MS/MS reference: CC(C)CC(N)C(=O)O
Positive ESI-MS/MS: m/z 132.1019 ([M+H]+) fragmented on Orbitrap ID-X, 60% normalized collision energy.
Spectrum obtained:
dominant, > 30 %: 41.0384	43.0540	44.0493. minor, ≤ 5 %: 55.0176	55.0540	86.0960.
